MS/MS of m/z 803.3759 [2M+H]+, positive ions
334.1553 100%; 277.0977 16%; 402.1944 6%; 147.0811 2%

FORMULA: C23H23N5O2
FRAGMENTS: 402.1944 C23H24N5O2+; 334.1553 C20H20N3O2+; 277.0977 C17H13N2O2+
RDBE: 15
SMILES: COc1ccc(-c2nn(-c3ccccc3)cc2C(=O)NCCCn2ccnc2)cc1
NAME: N-[3-(1H-imidazol-1-yl)propyl]-3-(4-methoxyphenyl)-1-phenyl-1H-pyrazole-4-carboxamide
INSTRUMENT: Bruker timsTOF Pro 2
COLLISION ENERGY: 60 eV
CCS: 280.7
